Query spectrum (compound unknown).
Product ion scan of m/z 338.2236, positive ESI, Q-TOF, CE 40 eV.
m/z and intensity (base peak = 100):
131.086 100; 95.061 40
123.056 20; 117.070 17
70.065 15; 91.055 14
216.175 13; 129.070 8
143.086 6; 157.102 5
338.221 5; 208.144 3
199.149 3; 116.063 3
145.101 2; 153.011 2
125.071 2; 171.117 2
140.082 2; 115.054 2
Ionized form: [M+H]+
Assignment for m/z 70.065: C4H8N+
Structurally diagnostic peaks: 91.055 = benzyl/tropylium, 70.065 = pyrrolinium (proline/pyrrolidine immonium)
Formula: C21H27N3O
Functional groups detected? amide, benzene ring, pyrrolidine, pyrazole
Structure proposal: Cn1cc(CC(=O)N2CCCC2CC2CCCc3ccccc32)cn1
Chemical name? 2-(1-methyl-1H-pyrazol-4-yl)-1-{2-[(1,2,3,4-tetrahydronaphthalen-1-yl)methyl]pyrrolidin-1-yl}ethan-1-one
